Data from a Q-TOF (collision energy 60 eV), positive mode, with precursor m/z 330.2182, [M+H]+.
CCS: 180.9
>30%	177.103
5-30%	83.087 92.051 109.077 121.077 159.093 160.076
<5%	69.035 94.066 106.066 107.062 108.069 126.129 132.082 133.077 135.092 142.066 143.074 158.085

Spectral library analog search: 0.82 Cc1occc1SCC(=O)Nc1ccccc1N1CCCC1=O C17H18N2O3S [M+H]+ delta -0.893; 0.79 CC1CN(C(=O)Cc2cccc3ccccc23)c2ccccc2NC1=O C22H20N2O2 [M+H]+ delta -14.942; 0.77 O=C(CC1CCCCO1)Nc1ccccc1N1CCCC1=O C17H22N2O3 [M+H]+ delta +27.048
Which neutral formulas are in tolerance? C11H29ClFN7O (+0.9 ppm), C19H27N3O2 (+1.8 ppm), C14H27F4N3O (+5.8 ppm); 20 CHNOPSFCl formulas within 10 ppm
Empirical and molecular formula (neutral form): C19H27N3O2
Calculated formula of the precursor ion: C19H28N3O2+
Which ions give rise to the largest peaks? 177.103 C10H13N2O+; 159.093 C10H11N2+; 121.077 C7H9N2+
Structure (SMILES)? CN(CC(=O)Nc1cccc(N2CCCC2=O)c1)C1CCCCC1
